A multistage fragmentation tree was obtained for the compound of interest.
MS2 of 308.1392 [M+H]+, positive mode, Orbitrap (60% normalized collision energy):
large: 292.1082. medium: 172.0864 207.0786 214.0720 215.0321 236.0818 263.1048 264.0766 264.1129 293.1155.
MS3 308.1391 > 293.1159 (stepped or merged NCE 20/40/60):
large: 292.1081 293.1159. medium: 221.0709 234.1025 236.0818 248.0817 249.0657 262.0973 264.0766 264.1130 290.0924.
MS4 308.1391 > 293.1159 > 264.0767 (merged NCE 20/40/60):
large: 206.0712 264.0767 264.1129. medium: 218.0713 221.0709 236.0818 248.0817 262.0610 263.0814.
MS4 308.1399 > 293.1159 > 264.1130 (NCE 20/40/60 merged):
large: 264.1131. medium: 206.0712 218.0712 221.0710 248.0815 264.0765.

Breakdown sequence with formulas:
C18H18N3O2+ -(CH3)-> C17H15N3O2+ -(C2H5)-> C15H10N3O2+
C18H18N3O2+ -(CH3)-> C17H15N3O2+ -(CHO)-> C16H14N3O+
Question: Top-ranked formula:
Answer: C18H17N3O2
Question: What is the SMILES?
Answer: COc1ccc(C2=Nc3ccccc3N3CCN=C23)cc1OC
